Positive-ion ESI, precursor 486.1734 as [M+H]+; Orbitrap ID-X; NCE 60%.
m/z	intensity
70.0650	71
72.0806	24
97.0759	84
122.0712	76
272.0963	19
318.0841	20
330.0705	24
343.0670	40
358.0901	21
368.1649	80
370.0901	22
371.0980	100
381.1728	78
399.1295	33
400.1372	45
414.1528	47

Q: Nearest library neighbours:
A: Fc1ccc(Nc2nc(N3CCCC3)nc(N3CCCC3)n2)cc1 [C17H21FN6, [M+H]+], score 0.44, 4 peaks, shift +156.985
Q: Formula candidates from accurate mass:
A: C19H31ClF2N3O5P (+0.7 ppm), C22H27N7O2S2 (-1.3 ppm), C24H34Cl2NO3P (+1.6 ppm), C17H35F3NO5PS2 (+3.1 ppm), C21H31F4NO3S2 (-4.2 ppm); 151 CHNOPSFCl formulas within 5 ppm
Q: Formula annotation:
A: C22H27N7O2S2
Q: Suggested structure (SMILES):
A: CCOC(=O)CSc1nc2ccc(Nc3nc(N4CCCC4)nc(N4CCCC4)n3)cc2s1
